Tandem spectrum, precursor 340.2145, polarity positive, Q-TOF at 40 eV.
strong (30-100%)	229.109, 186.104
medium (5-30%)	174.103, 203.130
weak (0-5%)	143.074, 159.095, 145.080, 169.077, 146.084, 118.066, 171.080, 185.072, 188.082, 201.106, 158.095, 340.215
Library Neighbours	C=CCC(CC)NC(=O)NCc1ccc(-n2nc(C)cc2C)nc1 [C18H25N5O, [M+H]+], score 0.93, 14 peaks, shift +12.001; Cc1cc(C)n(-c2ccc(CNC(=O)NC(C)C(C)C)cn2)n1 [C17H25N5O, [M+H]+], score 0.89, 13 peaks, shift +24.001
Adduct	[M+H]+
Formula	C19H25N5O
Groups	urea; pyridine; pyrazole
Smiles	Cc1cc(C)n(-c2ccc(CNC(=O)NCC3CC=CCC3)cn2)n1
